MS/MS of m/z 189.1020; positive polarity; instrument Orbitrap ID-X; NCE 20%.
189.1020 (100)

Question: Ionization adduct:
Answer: [M+H]+
Question: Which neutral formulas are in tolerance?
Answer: C11H12N2O (-1.3 ppm)
Question: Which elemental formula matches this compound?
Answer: C11H12N2O
Question: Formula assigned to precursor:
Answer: C11H13N2O+
Question: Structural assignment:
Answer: Cc1cc(=O)n(-c2ccccc2)n1C
Question: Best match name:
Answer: antipyrine
Question: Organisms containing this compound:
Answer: Homo sapiens
